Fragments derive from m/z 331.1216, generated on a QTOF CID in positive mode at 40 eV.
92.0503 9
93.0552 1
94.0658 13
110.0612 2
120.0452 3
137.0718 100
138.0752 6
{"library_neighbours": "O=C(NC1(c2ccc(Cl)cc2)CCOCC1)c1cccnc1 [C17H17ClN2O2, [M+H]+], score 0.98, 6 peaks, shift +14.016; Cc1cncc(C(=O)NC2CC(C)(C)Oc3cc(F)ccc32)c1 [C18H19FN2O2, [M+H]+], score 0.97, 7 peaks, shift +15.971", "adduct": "[M+H]+", "neutral_mass": "330.1135", "candidate_formulas": "C18H19ClN2O2 (+2.5 ppm), C12H24Cl2N2O4 (+9.1 ppm), C23H19Cl (-9.7 ppm); 69 CHNOPSFCl formulas within 10 ppm", "formula": "C18H19ClN2O2", "precursor_ion": "C18H20ClN2O2+", "name": "N-[4-(4-chlorophenyl)oxan-4-yl]-6-methylpyridine-3-carboxamide", "smiles": "Cc1ccc(C(=O)NC2(c3ccc(Cl)cc3)CCOCC2)cn1"}
